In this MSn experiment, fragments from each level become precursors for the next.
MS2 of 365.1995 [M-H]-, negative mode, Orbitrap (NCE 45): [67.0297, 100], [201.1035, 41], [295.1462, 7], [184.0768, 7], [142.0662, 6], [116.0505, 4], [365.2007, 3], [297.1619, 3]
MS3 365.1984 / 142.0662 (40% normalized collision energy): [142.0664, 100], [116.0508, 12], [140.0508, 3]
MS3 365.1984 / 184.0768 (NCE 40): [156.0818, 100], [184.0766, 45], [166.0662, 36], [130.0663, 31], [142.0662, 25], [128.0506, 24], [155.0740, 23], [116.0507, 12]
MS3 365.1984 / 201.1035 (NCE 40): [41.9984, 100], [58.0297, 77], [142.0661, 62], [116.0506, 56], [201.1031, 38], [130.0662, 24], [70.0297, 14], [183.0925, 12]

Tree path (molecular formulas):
C21H25N4O2-, minus C11H17N3O2 gives C10H8N-
C21H25N4O2-, minus C9H15N3O gives C12H10NO-
C21H25N4O2-, minus C9H12N2O gives C12H13N2O-
FORMULA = C21H26N4O2
SMILES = O=C(CCCc1c[nH]c2ccccc12)NC1CC(Cn2ccnc2)CC1O
